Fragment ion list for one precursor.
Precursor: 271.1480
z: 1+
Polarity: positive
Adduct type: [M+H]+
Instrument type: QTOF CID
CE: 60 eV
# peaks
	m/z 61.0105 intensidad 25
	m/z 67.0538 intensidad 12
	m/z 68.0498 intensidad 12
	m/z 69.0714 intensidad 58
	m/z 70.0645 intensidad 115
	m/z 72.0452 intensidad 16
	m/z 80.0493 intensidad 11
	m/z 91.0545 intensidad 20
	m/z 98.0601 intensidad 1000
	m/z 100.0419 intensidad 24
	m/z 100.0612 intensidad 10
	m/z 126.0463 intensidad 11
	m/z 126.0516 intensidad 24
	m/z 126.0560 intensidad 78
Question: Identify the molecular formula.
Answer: C13H22N2O2S
Question: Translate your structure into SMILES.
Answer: CN1CC(C(=O)NCCSC2CCCC2)CC1=O
